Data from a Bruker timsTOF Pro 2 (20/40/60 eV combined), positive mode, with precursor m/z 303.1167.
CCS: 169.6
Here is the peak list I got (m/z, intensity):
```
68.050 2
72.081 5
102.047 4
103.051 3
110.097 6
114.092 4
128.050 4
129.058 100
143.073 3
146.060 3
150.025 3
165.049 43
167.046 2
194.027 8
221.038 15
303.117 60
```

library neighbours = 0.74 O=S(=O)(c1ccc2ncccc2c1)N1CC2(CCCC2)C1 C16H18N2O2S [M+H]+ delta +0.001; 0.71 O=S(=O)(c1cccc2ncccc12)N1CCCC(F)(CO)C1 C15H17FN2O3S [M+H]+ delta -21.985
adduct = [M+H]+
candidate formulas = C9H18N8S2 (-0.5 ppm), C16H18N2O2S (+1.7 ppm), C12H18N2O7 (-6.5 ppm); 49 CHNOPSFCl formulas within 10 ppm
formula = C16H18N2O2S
precursor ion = C16H19N2O2S+
fragments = 221.038 C10H9N2O2S+, 194.027 C9H8NO2S+, 165.049 C8H9N2S+, 129.058 C9H7N+, 110.097 C7H12N+
rdbe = 9
name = 8-({6,6-dimethyl-3-azabicyclo[3.1.0]hexan-3-yl}sulfonyl)isoquinoline
smiles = CC1(C)C2CN(S(=O)(=O)c3cccc4ccncc34)CC21
